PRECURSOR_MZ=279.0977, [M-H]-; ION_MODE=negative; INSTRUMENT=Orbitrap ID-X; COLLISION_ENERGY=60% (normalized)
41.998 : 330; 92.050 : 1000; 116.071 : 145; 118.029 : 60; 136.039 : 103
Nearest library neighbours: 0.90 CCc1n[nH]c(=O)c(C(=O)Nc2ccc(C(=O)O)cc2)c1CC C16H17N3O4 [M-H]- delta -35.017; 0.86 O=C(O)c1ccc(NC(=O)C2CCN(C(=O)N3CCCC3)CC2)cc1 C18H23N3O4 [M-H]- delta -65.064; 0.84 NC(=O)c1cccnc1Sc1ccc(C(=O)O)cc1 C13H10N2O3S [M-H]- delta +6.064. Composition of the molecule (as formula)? C13H16N2O5. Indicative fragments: 41.998 = cyanate. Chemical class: Organic acids and derivatives > Carboxylic acids and derivatives > Amino acids, peptides, and analogues. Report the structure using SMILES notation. CC(C)C(NC(=O)Nc1ccccc1C(=O)O)C(=O)O.
